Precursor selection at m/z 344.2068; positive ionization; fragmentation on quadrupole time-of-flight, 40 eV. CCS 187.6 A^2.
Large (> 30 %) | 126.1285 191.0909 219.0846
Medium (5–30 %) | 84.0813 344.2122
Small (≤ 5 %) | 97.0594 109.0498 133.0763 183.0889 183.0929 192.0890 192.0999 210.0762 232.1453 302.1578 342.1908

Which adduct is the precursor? [M+Na]+. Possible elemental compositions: C14H32N3O3P (-1.7 ppm), C15H32ClN3O2 (-2.3 ppm), C16H27N5O2 (+3.4 ppm); 10 CHNOPSFCl formulas within 10 ppm. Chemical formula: C16H27N5O2. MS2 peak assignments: 219.0846 C8H12N4NaO2+; 191.0909 C7H12N4NaO+; 126.1285 C8H16N+; 84.0813 C5H10N+. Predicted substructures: amide; tertiary amine; piperidine; pyrazole. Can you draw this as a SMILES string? CCNC(=O)Cn1ccc(NC(=O)C2CCCCN2C(C)C)n1. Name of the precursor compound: N-{1-[(ethylcarbamoyl)methyl]-1H-pyrazol-3-yl}-1-(propan-2-yl)piperidine-2-carboxamide.
